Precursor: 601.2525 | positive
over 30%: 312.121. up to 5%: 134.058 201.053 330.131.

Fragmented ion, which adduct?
[2M+Na]+
Which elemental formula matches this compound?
C16H19NO4
Annotate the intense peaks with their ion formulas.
312.121 C16H19NNaO4+
What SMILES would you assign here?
O=C(O)CC1CCCN1C(=O)Cc1ccc2c(c1)CCO2
Instrument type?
Bruker timsTOF Pro 2
Which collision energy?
40 eV
CCS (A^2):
225.5
